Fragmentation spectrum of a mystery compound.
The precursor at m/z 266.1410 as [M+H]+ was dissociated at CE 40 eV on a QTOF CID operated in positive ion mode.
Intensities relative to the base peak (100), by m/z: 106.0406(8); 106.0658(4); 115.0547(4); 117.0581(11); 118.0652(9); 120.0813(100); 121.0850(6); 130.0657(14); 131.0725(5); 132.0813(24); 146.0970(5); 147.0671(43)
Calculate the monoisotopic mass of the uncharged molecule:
265.1327
Calculated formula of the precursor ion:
C15H16N5+
Peak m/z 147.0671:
C7H7N4+
Mass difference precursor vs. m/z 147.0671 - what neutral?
C8H9N
Which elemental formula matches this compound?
C15H15N5
Functional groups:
aniline nitrogen, nitrile, pyridine, piperidine
Inferred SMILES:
n1ccc(C2CCCN(c3cncc(C#N)n3)C2)cc1
